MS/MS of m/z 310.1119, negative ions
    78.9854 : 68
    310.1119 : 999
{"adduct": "[M-H]-", "candidate_formulas": "C15H21NO4S (+0.2 ppm), C13H15F2N5O2 (-0.7 ppm), C14H19FN3O2P (-2.3 ppm), C10H22ClN5O2S (+2.9 ppm), C12H22FNO5S (-3.5 ppm); 18 CHNOPSFCl formulas within 5 ppm", "formula": "C15H21NO4S", "fragments": "78.9854 CH3O2S-", "groups": "amide; sulfone; phenol; benzene ring", "smiles": "CS(=O)(=O)C1CCCN(C(=O)Cc2ccc(O)cc2)CC1", "instrument": "Orbitrap ID-X", "collision_energy": "NCE 20"}
